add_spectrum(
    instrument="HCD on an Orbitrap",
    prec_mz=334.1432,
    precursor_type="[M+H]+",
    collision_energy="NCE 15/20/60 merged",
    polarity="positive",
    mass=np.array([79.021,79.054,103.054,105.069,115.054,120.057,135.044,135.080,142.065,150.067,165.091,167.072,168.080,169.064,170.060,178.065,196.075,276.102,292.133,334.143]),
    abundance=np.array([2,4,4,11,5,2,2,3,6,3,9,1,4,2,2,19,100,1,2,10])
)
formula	C21H19NO3
smiles	COc1ccc(C2CC(=O)Nc3ccc4ccccc4c32)c(OC)c1
